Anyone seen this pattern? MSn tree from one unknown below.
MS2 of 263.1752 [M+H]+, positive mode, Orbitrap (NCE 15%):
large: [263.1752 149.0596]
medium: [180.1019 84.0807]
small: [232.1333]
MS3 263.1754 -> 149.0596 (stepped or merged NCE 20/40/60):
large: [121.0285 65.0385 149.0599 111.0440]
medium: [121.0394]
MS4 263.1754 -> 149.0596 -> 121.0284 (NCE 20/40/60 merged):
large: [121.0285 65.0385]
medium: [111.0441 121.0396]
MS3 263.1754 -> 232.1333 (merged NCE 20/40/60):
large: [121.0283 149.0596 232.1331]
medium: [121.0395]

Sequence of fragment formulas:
C15H23N2O2+ -(C6H14N2)-> C9H9O2+ -(C2H4)-> C7H5O2+
C15H23N2O2+ -(CH5N)-> C14H18NO2+
- Formula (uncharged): C15H22N2O2
- Give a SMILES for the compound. CCOc1ccc(C(=O)N(C)C2CCNCC2)cc1
